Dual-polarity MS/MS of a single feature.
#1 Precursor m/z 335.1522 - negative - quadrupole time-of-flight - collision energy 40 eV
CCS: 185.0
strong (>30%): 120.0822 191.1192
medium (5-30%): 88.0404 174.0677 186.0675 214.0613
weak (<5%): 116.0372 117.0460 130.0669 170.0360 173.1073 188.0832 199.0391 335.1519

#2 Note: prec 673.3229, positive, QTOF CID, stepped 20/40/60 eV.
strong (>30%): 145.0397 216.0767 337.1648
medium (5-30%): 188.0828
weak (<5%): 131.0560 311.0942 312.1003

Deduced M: 336.1595 from 335.1522 as [M-H]-; 336.1578 from 673.3229 as [2M+H]+.
formula: C19H20N4O2
fragments: from the [M-H]- precursor, 214.0613 C11H8N3O2-, 191.1192 C11H15N2O-, 186.0675 C10H8N3O-, 174.0677 C9H8N3O-, 120.0822 C8H10N-
smiles: CCc1ccccc1NC(=O)CN(C)C(=O)c1ccc2[nH]cnc2c1
